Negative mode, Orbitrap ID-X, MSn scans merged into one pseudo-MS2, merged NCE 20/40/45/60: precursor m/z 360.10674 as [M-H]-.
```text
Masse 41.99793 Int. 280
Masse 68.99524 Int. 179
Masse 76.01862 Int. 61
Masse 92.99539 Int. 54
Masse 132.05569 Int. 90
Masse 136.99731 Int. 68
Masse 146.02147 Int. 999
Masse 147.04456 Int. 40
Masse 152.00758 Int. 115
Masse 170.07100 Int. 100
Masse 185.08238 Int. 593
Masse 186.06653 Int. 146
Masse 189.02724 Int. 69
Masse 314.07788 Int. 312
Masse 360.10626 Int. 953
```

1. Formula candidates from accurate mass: C20H13F2N5 (+0.3 ppm), C16H18F3NO5 (+0.9 ppm), C17H14F3N5O (-2.8 ppm), C17H19F4NOS (+4.6 ppm), C19H18ClF2N3 (-4.7 ppm); 46 CHNOPSFCl formulas within 5 ppm
2. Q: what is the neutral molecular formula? C17H14F3N5O
3. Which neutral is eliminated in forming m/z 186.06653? C7H5F3N2
4. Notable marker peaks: 41.99793 = cyanate
5. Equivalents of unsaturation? 12
6. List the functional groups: amide, pyridine, pyrazole, pyrimidine, trifluoromethyl
7. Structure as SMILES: Cc1cc2ncc3c(n2n1)CCN(C(=O)c1ccc(C(F)(F)F)nc1)C3
